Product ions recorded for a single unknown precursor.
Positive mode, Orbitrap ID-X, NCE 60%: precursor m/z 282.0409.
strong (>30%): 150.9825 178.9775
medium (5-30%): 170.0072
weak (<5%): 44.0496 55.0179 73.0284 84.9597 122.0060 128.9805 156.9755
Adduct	[M+H]+
Fragments	178.9775 C6H2F3OS+, 170.0072 C7H5FNOS+, 150.9825 C5H2F3S+
Formula	C10H10F3NO3S
Smiles	CN(CCC(=O)O)C(=O)c1ccsc1C(F)(F)F
